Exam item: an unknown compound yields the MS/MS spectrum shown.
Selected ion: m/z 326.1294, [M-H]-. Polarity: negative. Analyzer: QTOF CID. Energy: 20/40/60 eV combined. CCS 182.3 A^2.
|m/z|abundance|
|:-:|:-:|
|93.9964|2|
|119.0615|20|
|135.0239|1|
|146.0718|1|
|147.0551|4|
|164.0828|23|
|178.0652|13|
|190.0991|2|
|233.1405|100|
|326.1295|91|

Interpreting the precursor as [M-H]- gives M = 326.1294 + 1.0073, i.e. 327.1367 Da.
Of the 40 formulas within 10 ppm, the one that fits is C13H21N5O3S (+0.5 ppm, RDBE 6).
Proposed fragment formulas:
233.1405 C12H17N4O-, loss of CH3NO2S
178.0652 C5H12N3O2S-, loss of C8H8N2O
164.0828 C8H10N3O-, loss of C5H10N2O2S
147.0551 C8H7N2O-, loss of C5H13N3O2S
119.0615 C7H7N2-, loss of C6H13N3O3S
Fragmentation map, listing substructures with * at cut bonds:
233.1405 *N1CCN(C(=O)C2CCc3cn[nH]c3C2)CC1
178.0652 *N1CCN(S(=O)(=O)NC)CC1
164.0828 *N(*)C(=O)C1CCc2cn[nH]c2C1
147.0551 *C(=O)C1CCc2cn[nH]c2C1
So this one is N-methyl-4-(4,5,6,7-tetrahydro-1H-indazole-6-carbonyl)piperazine-1-sulfonamide, C13H21N5O3S, with SMILES CNS(=O)(=O)N1CCN(C(=O)C2CCc3cn[nH]c3C2)CC1.
Other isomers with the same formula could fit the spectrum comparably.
